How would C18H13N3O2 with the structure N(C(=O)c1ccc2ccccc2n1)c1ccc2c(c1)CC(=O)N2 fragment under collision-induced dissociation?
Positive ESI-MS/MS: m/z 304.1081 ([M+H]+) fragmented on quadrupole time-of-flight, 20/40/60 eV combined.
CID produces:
77.0400/0.03 C6H5+
101.0395/0.08 C8H5+
128.0503/1.00 C9H6N+
146.0611/0.03
156.0454/0.09 C10H6NO+
286.0985/0.41 C18H12N3O+
304.1085/0.29 C18H14N3O2+
